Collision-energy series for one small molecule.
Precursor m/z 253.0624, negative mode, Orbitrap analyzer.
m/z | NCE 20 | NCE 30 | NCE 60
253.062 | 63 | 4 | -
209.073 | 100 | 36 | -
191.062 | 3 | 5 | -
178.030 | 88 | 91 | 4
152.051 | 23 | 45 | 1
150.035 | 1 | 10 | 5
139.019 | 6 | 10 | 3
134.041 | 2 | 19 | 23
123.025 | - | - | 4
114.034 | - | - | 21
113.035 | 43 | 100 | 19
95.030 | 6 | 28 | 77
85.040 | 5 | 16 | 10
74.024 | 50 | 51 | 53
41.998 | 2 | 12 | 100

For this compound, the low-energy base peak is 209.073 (C10H10FN2O2-) and the high-energy base peak is 41.998 (CNO-).
Which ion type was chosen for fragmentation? [M-H]-. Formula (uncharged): C11H11FN2O4. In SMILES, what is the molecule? O=C(O)CNC(=O)CNC(=O)c1ccc(F)cc1.
